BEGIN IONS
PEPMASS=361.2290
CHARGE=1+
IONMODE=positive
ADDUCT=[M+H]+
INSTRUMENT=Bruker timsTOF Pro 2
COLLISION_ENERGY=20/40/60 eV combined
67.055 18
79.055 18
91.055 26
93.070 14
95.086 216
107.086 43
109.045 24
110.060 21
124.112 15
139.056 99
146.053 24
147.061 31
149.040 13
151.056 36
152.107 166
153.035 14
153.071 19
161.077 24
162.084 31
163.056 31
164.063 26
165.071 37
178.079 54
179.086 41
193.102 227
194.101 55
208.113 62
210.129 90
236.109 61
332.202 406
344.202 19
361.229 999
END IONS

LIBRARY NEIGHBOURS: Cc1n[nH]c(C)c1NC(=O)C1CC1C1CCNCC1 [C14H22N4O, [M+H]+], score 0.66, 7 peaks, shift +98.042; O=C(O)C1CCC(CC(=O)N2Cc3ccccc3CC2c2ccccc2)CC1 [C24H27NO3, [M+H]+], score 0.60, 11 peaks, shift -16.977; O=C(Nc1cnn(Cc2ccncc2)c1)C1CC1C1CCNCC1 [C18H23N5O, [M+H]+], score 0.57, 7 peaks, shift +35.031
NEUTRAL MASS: 360.2213
FORMULA: C21H29FN2O2
FRAGMENTS: 332.202 C20H27FNO2+; 236.109 C13H15FNO2+; 210.129 C12H17FNO+; 208.113 C12H15FNO+; 178.079 C11H11FO+; 152.107 C9H14NO+; 139.056 C8H8FO+; 95.086 C7H11+
SMILES: COc1ccc(C2CCN(C(=O)C3CC4(CCNCC4)C3)C2C)cc1F
